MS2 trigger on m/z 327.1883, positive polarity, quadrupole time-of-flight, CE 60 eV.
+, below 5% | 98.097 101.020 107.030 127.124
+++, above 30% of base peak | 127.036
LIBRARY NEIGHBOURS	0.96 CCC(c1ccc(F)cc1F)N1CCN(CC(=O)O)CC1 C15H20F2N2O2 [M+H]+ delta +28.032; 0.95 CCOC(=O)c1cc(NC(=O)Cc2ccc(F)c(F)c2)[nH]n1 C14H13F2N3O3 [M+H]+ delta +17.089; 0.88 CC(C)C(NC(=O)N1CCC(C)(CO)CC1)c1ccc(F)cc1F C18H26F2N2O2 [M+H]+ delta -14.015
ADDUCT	[M+H]+
CANDIDATE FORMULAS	C17H24F2N2O2 (+1.3 ppm), C13H31N2O3PS (+5.3 ppm), C19H31ClS (-7.6 ppm), C14H28F2N2O2S (-9.0 ppm), C16H26N2O5 (-9.7 ppm); 30 CHNOPSFCl formulas within 10 ppm
FORMULA	C17H24F2N2O2
FRAGMENTS	127.036 C7H5F2+
SMILES	CCC(C(=O)O)N1CCN(C(CC)c2ccc(F)cc2F)CC1
